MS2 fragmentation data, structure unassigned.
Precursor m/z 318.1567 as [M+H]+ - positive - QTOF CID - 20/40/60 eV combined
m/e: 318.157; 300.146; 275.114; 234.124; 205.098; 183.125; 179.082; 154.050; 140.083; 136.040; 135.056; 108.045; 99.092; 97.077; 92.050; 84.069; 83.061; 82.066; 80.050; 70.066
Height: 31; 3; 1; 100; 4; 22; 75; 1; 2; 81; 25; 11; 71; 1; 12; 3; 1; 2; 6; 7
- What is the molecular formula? C15H19N5O3
- Any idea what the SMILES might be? Cc1nc(CN2CCN(C(=O)c3cncc(C)c3O)CC2)no1
- What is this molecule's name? 3-methyl-5-{4-[(5-methyl-1,2,4-oxadiazol-3-yl)methyl]piperazine-1-carbonyl}pyridin-4-ol
